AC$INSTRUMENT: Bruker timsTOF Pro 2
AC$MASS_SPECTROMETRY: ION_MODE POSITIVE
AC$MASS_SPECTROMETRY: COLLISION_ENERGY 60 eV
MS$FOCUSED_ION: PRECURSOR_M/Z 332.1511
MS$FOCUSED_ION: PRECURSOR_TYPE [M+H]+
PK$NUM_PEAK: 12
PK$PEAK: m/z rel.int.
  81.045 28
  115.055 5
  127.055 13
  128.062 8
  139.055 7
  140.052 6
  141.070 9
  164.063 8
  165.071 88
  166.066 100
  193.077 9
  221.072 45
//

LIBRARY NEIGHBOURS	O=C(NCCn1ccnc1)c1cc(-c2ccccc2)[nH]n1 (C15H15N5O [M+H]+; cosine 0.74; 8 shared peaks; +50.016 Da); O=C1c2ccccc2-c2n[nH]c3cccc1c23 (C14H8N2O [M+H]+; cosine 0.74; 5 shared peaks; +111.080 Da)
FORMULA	C19H17N5O
FRAGMENTS	221.072 C14H9N2O+; 127.055 C10H7+; 81.045 C4H5N2+
SMILES	CN(Cc1c[nH]cn1)C(=O)c1cc(-c2ccc3ccccc3c2)[nH]n1
